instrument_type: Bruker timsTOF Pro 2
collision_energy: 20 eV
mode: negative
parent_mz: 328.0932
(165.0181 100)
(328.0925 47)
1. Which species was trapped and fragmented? [M-H]-
2. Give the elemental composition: C17H16FN3OS
3. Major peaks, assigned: 165.0181 C9H6FS-
4. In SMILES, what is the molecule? Cc1c(C(=O)NC2CCc3nccn3C2)sc2cccc(F)c12
